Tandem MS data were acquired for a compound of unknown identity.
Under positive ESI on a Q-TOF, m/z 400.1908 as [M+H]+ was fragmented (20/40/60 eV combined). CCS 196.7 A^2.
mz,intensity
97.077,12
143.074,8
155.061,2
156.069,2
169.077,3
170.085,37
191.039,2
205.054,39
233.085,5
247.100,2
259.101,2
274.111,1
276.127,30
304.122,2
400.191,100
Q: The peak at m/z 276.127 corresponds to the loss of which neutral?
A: C6H8N2O
Q: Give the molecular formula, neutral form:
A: C21H26ClN5O
Q: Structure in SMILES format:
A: CC1(C)Cc2c(cnn2-c2ccccc2Cl)CN(C(=O)C(N)CCCC#N)C1
